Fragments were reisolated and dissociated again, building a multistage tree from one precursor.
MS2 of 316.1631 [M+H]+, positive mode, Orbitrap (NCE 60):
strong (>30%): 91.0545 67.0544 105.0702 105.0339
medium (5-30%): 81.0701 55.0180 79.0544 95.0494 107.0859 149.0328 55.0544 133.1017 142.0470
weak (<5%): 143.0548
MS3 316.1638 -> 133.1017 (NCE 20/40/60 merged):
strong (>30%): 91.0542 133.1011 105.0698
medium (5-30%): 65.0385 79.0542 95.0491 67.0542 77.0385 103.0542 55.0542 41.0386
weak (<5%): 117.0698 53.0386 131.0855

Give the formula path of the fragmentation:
C15H21F3N3O+ -(C5H8F3N3O)-> C10H13+
Q: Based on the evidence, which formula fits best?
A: C15H20F3N3O
Q: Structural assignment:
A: O=C(NCc1ncc(C(F)(F)F)[nH]1)C1CC1C1CCCCC1
Q: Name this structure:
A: 2-cyclohexyl-N-{[4-(trifluoromethyl)-1H-imidazol-2-yl]methyl}cyclopropane-1-carboxamide
